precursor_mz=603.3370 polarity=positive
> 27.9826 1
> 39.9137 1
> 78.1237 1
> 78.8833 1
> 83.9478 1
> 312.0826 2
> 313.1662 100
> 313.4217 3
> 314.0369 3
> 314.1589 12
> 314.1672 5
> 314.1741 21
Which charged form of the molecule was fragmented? [2M+Na]+. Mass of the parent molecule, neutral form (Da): 290.1743. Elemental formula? C15H22N4O2. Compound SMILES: O1CCN(C(=O)C2C3CCCCC32)C(c2ncnn2C)C1. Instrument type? Bruker timsTOF Pro 2. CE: stepped 20/40/60 eV. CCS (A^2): 250.2.
